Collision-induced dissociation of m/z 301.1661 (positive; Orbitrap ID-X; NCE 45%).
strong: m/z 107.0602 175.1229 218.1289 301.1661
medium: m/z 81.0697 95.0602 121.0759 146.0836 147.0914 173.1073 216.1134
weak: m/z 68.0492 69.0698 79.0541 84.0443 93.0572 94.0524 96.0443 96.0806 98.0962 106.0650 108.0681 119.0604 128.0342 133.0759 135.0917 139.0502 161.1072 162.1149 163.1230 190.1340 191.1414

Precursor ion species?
[M+H]+
What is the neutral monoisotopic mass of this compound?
300.1586
Formula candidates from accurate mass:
C16H20N4O2 (+0.7 ppm), C16H28OS2 (+2.2 ppm), C11H23F3N4S (-2.4 ppm), C13H24ClF3N2 (+2.7 ppm), C11H21ClN8 (+3.5 ppm); 13 CHNOPSFCl formulas within 5 ppm
Anyone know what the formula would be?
C16H20N4O2
Major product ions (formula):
218.1289 C12H16N3O+, 216.1134 C12H14N3O+, 175.1229 C11H15N2+, 121.0759 C7H9N2+, 107.0602 C6H7N2+
What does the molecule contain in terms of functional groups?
amide, pyridine, piperidine
Compound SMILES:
Cc1cc(C(=O)NCC2CCN(c3ccccn3)CC2)no1
